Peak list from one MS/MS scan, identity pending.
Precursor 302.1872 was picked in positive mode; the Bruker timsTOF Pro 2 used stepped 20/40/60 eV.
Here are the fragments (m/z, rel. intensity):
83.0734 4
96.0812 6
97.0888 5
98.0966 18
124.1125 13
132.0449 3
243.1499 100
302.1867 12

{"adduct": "[M+H]+", "formula": "C17H23N3O2", "smiles": "C(CCN1CCCCC1CC(N)=O)Oc1cccc(C#N)c1"}
